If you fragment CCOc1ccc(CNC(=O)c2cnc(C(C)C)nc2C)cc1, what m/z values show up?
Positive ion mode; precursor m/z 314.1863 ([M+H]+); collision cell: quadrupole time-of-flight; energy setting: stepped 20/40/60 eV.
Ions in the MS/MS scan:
77.039	10
79.055	2
94.029	4
107.050	100
135.081	26
150.092	3
163.087	9
165.102	3
314.187	70
Ion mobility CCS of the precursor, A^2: 187.2
